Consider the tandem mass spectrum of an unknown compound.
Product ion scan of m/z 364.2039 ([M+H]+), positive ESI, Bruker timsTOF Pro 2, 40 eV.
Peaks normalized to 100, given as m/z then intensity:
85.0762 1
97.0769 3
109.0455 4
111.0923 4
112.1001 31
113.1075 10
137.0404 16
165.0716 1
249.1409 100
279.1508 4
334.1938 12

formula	C19H26FN3O3
smiles	CC(C(=O)NC1CC1)N1CCN(Cc2cc(F)cc3c2OCOC3)CC1
